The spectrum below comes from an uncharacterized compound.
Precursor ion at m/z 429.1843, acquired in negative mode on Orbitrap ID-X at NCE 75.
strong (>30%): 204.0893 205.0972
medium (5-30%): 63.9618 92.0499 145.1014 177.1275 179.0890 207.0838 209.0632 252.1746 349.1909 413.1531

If [M-H]- is correct, the neutral compound is 429.1843 + 1.0073 = 430.1916 Da.
Entry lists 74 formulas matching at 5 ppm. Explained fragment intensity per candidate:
C17H31N6O3PS 0.0 ppm, 93%
C18H31ClN6O2S -0.5 ppm, 93%
C16H27FN8O3S +1.1 ppm, 95%
C23H30N2O4S -2.4 ppm, 95%
Tied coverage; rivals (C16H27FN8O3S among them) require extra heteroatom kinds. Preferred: C23H30N2O4S, -2.4 ppm, RDBE 10.
Major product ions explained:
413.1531 C22H25N2O4S-, loss of CH4
209.0632 C11H13O2S-, loss of C12H16N2O2
207.0838 C12H15OS-, loss of C11H14N2O3
205.0972 C11H13N2O2-, loss of C12H16O2S
204.0893 C11H12N2O2-, loss of C12H17O2S
179.0890 C11H15S-, loss of C12H14N2O4
145.1014 C11H13-, loss of C12H16N2O4S
92.0499 C6H6N-, loss of C17H23NO4S
63.9618 O2S-, loss of C23H29N2O2
Fragment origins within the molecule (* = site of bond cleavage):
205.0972 *Nc1ccc(C(=O)N2CCOCC2)cc1
204.0893 *Nc1ccc(C(=O)N2CCOCC2)cc1
92.0499 *Nc1ccc(*)cc1
In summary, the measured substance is Cc1cc(C(C)(C)C)cc(S(=O)(=O)Nc2ccc(C(=O)N3CCOCC3)cc2)c1C, of composition C23H30N2O4S.
